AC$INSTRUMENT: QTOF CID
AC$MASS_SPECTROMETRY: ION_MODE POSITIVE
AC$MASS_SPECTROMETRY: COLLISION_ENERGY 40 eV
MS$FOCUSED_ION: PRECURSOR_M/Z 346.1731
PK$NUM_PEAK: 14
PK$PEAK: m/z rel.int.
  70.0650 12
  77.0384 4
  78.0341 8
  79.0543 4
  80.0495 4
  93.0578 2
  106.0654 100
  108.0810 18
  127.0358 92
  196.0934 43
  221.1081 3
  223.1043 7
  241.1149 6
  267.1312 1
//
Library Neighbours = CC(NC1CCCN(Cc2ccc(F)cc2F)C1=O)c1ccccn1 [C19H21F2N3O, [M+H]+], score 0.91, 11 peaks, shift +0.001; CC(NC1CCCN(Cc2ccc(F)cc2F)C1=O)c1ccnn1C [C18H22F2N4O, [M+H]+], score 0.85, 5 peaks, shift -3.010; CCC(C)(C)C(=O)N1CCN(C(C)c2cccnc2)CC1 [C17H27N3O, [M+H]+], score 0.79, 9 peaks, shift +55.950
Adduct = [M+H]+
Formula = C19H21F2N3O
Smiles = CC(NC1CCCN(Cc2ccc(F)cc2F)C1=O)c1cccnc1
